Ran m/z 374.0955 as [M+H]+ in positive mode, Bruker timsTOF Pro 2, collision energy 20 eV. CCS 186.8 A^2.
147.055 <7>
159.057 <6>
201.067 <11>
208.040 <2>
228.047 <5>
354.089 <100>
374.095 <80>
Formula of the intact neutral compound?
C18H13F2N3O4
Annotated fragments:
354.089 C18H13FN3O4+; 228.047 C10H8F2NO3+; 147.055 C8H7N2O+
Assigned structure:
O=C(CCn1ncc(=O)c2ccccc21)Nc1ccc2c(c1)OC(F)(F)O2
Identify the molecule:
N-(2,2-difluoro-1,3-dioxaindan-5-yl)-3-(4-oxo-1,4-dihydrocinnolin-1-yl)propanamide
